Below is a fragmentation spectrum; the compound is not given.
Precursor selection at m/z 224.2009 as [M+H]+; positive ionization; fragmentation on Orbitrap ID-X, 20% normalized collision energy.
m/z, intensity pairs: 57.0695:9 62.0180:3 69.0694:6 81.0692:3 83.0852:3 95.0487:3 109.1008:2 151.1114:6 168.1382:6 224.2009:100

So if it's [M+H]+, the molecule itself is 224.2009 - 1.0073 = 223.1936 Da.
The 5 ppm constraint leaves C14H25NO alone (0.0 ppm, RDBE 3).
Reading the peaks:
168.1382 C10H18NO+, loss of butene (C4H8)
151.1114 C10H15O+, loss of C4H11N
95.0487 C6H7O+, loss of C8H19N
81.0692 C6H9+, loss of C8H17NO
69.0694 C5H9+, loss of C9H17NO
57.0695 C4H9+, loss of C10H17NO; butyl cation
Here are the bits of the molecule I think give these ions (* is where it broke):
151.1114 *C(=O)C=CC=CCCCCC
95.0487 *CC=CC=CC(*)=O
69.0694 *CCCCC
What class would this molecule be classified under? Lipids and lipid-like molecules / Fatty Acyls
Literature-reported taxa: Piper longum, Zanthoxylum gilletii, Piper nigrum and others
Our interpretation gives Pellitorine (C14H25NO): CCCCCC=CC=CC(=O)NCC(C)C
